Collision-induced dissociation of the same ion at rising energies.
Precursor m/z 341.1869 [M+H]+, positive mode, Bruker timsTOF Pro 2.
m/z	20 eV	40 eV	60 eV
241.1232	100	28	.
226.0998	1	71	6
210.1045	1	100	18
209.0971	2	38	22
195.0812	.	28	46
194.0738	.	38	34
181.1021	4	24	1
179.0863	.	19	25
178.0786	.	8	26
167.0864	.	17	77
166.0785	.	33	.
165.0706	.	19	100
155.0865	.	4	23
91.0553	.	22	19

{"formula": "C20H24N2O3", "smiles": "COc1ccc(CC(NC(=O)N2CCC2)c2ccccc2)cc1OC"}
